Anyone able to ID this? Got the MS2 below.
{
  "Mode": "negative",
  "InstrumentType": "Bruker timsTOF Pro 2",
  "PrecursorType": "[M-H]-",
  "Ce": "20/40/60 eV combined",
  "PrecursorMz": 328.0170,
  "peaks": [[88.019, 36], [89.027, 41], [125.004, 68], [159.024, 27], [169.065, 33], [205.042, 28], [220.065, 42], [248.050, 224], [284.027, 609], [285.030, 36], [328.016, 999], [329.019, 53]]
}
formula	C12H12ClN3O4S
smiles	Cc1nc(S(=O)(=O)Nc2ccc(C(=O)O)c(Cl)c2)cn1C
name	2-chloro-4-(1,2-dimethyl-1H-imidazole-4-sulfonamido)benzoic acid
